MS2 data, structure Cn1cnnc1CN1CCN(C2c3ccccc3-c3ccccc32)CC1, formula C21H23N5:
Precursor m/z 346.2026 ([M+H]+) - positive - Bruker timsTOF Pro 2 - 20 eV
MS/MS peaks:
         Mass rel. int. [%]    Annotation
       97.077             3       C5H9N2+
       99.092             7      C5H11N2+
      165.070            47        C13H9+
      180.125             2      C8H14N5+
      248.118             2
      263.154           100     C18H19N2+
      346.203            64     C21H24N5+
